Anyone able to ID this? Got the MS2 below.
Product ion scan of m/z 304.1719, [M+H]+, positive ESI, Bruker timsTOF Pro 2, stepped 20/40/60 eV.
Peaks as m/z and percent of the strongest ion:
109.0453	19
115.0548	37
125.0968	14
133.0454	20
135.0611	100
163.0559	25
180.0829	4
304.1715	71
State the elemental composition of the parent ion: C18H23FNO2+
Give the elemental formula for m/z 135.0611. C9H8F+
Assign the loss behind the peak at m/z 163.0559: C8H15NO
From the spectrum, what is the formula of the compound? C18H22FNO2
RDB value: 8
Key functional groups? amide, benzene ring, aryl fluoride
Assigned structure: CC1(C)C(NC(=O)C2(c3cccc(F)c3)CC2)C2CCOC21
